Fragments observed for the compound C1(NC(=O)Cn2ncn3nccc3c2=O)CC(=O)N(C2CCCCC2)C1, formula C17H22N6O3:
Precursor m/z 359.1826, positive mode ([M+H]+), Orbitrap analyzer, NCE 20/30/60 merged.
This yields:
strong (>30%): 166.1228 84.0443 149.0458
medium (5-30%): 177.0409 359.1825 55.0542 277.1048 83.0855 95.0239
weak (<5%): 56.0494 194.0674 183.1494 190.0499 113.0345 229.0611
